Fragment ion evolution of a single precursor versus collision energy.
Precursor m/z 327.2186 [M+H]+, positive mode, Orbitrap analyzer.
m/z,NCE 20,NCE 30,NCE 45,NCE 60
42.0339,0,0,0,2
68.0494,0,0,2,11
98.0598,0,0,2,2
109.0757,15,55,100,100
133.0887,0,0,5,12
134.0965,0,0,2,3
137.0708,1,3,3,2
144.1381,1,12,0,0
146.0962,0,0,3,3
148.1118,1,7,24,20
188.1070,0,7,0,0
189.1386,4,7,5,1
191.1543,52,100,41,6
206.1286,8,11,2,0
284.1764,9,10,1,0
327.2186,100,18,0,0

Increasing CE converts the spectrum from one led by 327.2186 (C19H27N4O+) to one led by 109.0757 (C6H9N2+).
Base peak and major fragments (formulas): 206.1286 C11H16N3O+, 191.1543 C12H19N2+, 148.1118 C10H14N+, 133.0887 C9H11N+, 109.0757 C6H9N2+, 68.0494 C4H6N+. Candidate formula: C19H26N4O. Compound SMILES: Cc1cccc(N2CCN(C(=O)Cc3c(C)n[nH]c3C)CC2)c1C.
